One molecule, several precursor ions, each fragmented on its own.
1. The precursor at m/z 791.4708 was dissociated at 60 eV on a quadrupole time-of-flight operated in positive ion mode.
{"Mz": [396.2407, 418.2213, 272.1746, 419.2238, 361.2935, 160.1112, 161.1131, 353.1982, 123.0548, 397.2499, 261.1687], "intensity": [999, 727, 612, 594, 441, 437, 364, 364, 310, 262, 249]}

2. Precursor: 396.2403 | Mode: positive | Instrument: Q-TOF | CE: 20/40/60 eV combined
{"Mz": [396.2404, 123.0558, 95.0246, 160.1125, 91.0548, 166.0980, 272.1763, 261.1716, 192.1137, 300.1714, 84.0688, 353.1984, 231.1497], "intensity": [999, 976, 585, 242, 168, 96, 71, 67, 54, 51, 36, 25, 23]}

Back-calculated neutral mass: 395.2318 from 791.4708 as [2M+H]+; 395.2330 from 396.2403 as [M+H]+.
Formula	C22H29N5O2
Fragments	from the [M+H]+ precursor, 166.0980 C8H12N3O+, 160.1125 C11H14N+, 123.0558 C6H7N2O+, 95.0246 C4H3N2O+, 91.0548 C7H7+
Smiles	CCn1cc(C(=O)N2CCN(C3CCCN(Cc4ccccc4)C3=O)CC2)cn1
Name	1-benzyl-3-[4-(1-ethyl-1H-pyrazole-4-carbonyl)piperazin-1-yl]piperidin-2-one
